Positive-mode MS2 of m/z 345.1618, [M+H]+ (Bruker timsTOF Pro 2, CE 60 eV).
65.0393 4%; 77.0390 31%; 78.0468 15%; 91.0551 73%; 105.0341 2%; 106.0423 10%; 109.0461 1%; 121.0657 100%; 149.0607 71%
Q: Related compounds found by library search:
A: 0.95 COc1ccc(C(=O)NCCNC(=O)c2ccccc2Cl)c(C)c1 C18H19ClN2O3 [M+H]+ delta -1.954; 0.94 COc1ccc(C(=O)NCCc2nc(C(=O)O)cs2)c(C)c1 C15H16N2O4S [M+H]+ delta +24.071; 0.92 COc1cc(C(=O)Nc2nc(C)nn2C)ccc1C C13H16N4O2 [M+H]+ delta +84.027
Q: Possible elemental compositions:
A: C19H21FN2O3 (+2.6 ppm), C9H19F3N8O3 (+3.8 ppm), C13H30Cl2N4S (-6.7 ppm), C15H30Cl2O4 (+7.0 ppm); 63 CHNOPSFCl formulas within 10 ppm
Q: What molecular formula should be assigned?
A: C19H21FN2O3
Q: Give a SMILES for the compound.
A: COc1ccc(C(=O)NCCNC(=O)Cc2ccc(F)cc2)c(C)c1
Q: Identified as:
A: 2-(4-fluorophenyl)-N-{2-[(4-methoxy-2-methylphenyl)formamido]ethyl}acetamide
